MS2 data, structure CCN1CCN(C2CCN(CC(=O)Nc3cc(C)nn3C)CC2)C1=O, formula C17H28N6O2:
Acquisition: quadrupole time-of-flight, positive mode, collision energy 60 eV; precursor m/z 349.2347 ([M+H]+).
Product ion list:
major (30-100%): [167.119	96.081	113.071	124.087]
moderate (5-30%): [153.103	81.045	94.065	98.097]
Collision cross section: 189.0
